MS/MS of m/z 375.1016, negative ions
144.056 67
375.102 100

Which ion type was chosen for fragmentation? [M+Cl]-
Formula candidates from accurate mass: C17H21FO6 (-0.1 ppm), C14H26Cl2N2O3 (+0.4 ppm), C11H22FN4O5P (+3.0 ppm), C18H17FN4O2 (-4.0 ppm); 29 CHNOPSFCl formulas within 5 ppm
Determine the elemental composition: C18H17FN4O2
MS2 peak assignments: 144.056 C8H6N3-
Deduced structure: O=C(COc1ccc(F)cc1)NCCn1cc(-c2ccncc2)cn1
MS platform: Orbitrap ID-X
Which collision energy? merged NCE 15/20/60
